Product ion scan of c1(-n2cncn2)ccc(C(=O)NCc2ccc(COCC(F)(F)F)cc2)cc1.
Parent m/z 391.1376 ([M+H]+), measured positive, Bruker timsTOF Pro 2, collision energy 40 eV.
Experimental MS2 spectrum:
S (30-100%): 172.051, 203.068 [C10H10F3O+]
M (5-30%): 103.054 [C8H7+], 105.070 [C8H9+], 145.064, 391.138 [C19H18F3N4O2+]
